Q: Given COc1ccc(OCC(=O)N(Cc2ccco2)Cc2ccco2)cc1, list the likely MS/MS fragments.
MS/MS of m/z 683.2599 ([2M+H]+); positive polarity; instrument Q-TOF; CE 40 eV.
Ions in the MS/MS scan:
m/z 342.134=100(C19H20NO5+) 274.107=24 232.097=5(C13H14NO3+) 206.082=32(C11H12NO3+) 194.080=5 165.054=4 161.061=10(C10H9O2+) 149.062=5(C9H9O2+) 137.061=12(C8H9O2+) 133.064=6 110.061=3(C6H8NO+) 81.034=31(C5H5O+).
Collision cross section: 255.3
